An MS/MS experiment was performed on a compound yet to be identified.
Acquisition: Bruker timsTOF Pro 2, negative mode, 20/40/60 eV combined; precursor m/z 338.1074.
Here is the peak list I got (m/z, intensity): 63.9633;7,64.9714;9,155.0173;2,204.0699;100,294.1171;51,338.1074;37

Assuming [M-H]-, what neutral mass results? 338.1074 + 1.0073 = 339.1147 Da.
Of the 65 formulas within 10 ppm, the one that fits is C16H21NO5S (+1.9 ppm, RDBE 7).
The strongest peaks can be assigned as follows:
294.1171 C15H20NO3S-, loss of carbon dioxide (CO2)
204.0699 C8H14NO3S-, loss of C8H6O2
64.9714 HO2S-, loss of C16H19NO3
63.9633 O2S-, loss of C16H20NO3
Assign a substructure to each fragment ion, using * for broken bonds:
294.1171 *c1cc(S(=O)(=O)N2CCOC(C)(C3CC3)C2)ccc1C
204.0699 *S(=O)(=O)N1CCOC(C)(C2CC2)C1
We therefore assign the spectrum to Cc1ccc(S(=O)(=O)N2CCOC(C)(C3CC3)C2)cc1C(=O)O, a compound of formula C16H21NO5S.
